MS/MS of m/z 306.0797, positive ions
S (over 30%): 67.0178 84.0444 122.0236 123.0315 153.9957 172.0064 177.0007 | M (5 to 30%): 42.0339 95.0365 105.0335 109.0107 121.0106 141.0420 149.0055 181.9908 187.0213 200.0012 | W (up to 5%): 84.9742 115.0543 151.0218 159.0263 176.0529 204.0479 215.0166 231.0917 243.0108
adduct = [M+H]+
neutral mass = 305.0722
formula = C15H15NO4S
smiles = c1(C(=O)OCC)c(C)[nH]c(=O)c(Sc2ccccc2)c1O
instrument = Orbitrap ID-X
collision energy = 60% (normalized)
